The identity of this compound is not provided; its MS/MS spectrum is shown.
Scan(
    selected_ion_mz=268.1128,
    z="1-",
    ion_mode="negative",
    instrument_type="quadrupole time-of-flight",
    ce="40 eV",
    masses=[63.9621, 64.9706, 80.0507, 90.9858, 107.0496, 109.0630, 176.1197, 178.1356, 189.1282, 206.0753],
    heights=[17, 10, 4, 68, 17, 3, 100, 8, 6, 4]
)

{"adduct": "[M-H]-", "neutral_mass": "269.1198", "precursor_ion": "C12H18N3O2S-", "fragments": "178.1356 C10H16N3-; 176.1197 C10H14N3-; 90.9858 C2H3O2S-; 64.9706 HO2S-; 63.9621 O2S-", "formula": "C12H19N3O2S", "rdbe": "5", "groups": "sulfone", "smiles": "C1CCC(Cc2nnc3n2CCS(=O)(=O)CC3)C1"}
